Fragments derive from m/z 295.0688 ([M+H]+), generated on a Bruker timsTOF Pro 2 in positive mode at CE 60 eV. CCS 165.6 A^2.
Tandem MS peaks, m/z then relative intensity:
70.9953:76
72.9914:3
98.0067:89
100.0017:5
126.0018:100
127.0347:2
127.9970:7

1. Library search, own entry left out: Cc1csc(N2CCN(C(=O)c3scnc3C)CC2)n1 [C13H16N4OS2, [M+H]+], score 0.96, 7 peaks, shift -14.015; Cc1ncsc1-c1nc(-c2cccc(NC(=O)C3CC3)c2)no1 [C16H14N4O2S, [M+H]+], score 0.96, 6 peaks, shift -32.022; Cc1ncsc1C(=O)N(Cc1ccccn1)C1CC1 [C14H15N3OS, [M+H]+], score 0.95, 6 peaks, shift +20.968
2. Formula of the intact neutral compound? C12H14N4OS2
3. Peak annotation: 126.0018 C5H4NOS+; 98.0067 C4H4NS+
4. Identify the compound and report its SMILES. Cc1ncsc1C(=O)N1CCN(c2nccs2)CC1
